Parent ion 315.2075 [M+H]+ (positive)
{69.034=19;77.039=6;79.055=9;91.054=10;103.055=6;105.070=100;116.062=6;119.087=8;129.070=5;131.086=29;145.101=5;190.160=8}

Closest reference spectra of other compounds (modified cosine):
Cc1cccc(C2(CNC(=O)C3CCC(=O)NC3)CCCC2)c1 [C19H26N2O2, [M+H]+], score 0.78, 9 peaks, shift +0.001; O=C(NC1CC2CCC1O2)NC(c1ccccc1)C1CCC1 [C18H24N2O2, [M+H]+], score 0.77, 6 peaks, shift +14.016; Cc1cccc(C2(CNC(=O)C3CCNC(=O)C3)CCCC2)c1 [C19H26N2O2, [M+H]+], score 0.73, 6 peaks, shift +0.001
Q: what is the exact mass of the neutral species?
314.1994
What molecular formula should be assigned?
C19H26N2O2
Main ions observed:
131.086 C10H11+, 105.070 C8H9+, 91.054 C7H7+, 79.055 C6H7+, 69.034 C4H5O+
Which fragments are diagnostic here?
91.054 = benzyl/tropylium; 77.039 = phenyl
What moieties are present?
amide, benzene ring, piperidine
Compound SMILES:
C(NC(=O)C1CC1)C(=O)N1CCCC(Cc2ccc(C)cc2)C1
Any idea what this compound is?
N-(2-{3-[(4-methylphenyl)methyl]piperidin-1-yl}-2-oxoethyl)cyclopropanecarboxamide
Which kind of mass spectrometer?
Bruker timsTOF Pro 2
CE:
60 eV
Collision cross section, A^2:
174.9
